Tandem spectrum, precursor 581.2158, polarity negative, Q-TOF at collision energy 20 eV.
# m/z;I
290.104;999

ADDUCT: [2M-H]-
FORMULA: C15H17NO5
FRAGMENTS: 290.104 C15H16NO5-
